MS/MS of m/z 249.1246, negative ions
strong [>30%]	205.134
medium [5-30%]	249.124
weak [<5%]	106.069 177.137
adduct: [M-H]-
formula: C13H18N2O3
fragments: 205.134 C12H17N2O-
smiles: CCc1ccnc(C(=O)NC(C(=O)O)C(C)C)c1
instrument: Bruker timsTOF Pro 2
collision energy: 20 eV
ccs: 169.7
